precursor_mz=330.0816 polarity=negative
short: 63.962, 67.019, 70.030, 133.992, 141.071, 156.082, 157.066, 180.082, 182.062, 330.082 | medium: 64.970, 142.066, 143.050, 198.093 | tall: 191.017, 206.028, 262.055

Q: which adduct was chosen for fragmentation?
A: [M-H]-
Q: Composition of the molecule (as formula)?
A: C17H17NO4S
Q: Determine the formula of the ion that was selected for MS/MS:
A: C17H16NO4S-
Q: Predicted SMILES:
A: CC(O)(CNS(=O)(=O)c1cccc2ccccc12)c1ccco1
Q: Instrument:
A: Orbitrap ID-X
Q: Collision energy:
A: NCE 45
